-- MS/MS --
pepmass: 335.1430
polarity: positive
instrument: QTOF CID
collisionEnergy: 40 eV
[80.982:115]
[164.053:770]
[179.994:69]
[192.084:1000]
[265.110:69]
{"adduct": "[M+H]+", "candidate_formulas": "C17H22N2O3S (+1.8 ppm), C9H18F4N6O3 (-5.8 ppm), C10H25ClFN4O3P (+6.1 ppm), C17H22F4S (-6.3 ppm), C13H18N8OS (+9.9 ppm); 63 CHNOPSFCl formulas within 10 ppm", "formula": "C17H22N2O3S", "smiles": "O=C(COC(=O)C(c1ccccc1)N1CCSCC1)NC1CC1"}
